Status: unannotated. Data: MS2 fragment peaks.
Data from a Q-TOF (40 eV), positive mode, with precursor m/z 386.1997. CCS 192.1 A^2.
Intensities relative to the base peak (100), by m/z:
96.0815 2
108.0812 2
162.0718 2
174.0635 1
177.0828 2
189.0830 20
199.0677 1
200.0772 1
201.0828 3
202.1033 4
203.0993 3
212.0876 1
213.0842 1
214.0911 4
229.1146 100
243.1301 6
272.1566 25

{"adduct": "[M+H]+", "formula": "C20H24FN5O2", "smiles": "COCc1noc(CN2Cc3cnn(-c4ccccc4F)c3CC(C)(C)C2)n1"}
